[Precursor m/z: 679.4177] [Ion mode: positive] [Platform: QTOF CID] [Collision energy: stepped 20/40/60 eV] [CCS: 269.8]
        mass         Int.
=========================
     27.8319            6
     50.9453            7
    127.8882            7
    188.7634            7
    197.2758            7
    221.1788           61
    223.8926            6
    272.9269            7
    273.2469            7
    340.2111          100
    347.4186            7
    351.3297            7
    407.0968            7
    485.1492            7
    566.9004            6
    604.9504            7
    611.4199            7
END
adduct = [2M+H]+
formula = C19H25N5O
fragments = 340.2111 C19H26N5O+
smiles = CC(C)c1n[nH]c(C2CN(C(=O)Cc3ccncc3)CC2C2CC2)n1
